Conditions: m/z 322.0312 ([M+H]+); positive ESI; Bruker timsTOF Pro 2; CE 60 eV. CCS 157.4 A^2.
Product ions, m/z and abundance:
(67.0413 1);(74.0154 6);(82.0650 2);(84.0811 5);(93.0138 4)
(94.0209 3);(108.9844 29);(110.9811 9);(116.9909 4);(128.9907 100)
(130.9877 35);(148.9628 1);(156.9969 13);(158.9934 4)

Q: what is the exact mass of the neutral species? 321.0238
Precursor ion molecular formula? C12H14ClFNO4S+
For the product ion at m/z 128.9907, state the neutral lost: C6H11NO4S
Identify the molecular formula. C12H13ClFNO4S
Which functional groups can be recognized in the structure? carboxylic acid; sulfonamide; benzene ring; pyrrolidine; aryl fluoride; aryl chloride
Top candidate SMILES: C1(C)CCC(C(=O)O)N1S(=O)(=O)c1cc(F)ccc1Cl
Chemical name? rac-(2R,5R)-1-(2-chloro-5-fluorobenzenesulfonyl)-5-methylpyrrolidine-2-carboxylic acid
